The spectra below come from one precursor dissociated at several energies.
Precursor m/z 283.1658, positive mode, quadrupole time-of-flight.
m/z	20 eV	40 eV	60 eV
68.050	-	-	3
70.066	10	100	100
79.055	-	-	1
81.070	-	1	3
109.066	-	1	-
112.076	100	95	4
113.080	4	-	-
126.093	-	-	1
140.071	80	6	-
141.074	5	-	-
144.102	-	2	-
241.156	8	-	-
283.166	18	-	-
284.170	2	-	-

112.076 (C6H10NO+) dominates at low energy and 70.066 (C4H8N+) at high energy.
{"adduct": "[M+H]+", "fragments": "140.071 C7H10NO2+; 112.076 C6H10NO+; 70.066 C4H8N+", "formula": "C14H22N2O4", "smiles": "CC(=O)N1CCCC1C(=O)NC1CCC(C(=O)O)CC1", "name": "4-(1-acetylpyrrolidine-2-amido)cyclohexane-1-carboxylic acid"}
